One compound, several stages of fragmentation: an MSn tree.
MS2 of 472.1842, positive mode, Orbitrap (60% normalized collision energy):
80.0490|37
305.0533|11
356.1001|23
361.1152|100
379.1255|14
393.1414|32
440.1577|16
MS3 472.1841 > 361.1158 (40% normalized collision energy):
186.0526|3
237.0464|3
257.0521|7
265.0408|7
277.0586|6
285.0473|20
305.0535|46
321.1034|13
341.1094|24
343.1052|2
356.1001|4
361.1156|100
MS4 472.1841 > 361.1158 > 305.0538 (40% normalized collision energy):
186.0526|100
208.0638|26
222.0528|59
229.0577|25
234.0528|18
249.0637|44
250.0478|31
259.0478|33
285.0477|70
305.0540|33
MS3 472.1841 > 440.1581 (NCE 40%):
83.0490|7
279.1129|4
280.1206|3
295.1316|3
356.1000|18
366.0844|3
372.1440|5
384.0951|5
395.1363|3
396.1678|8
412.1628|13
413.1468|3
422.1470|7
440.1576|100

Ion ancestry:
C25H25F3N3O3+ -(C6H9NO)-> C19H16F3N2O2+ -(C4H8)-> C15H8F3N2O2+
C25H25F3N3O3+ -(CH4O)-> C24H21F3N3O2+
Question: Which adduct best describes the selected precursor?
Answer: [M+H]+
Question: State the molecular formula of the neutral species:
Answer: C25H24F3N3O3
Question: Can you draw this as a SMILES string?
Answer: COC(=O)C1=C(N)N(c2cccc(C(F)(F)F)c2)C2=C(C(=O)CC(C)(C)C2)C1c1cccnc1
